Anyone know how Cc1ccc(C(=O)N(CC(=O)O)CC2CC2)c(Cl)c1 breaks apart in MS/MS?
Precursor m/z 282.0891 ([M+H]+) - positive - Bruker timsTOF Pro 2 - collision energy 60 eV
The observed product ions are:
# > 30 %
89.0392 [C7H5+] / 99.0001 / 125.0158 [C7H6Cl+]
# 5–30 %
153.0118 [C8H6ClO+]
# ≤ 5 %
72.9847
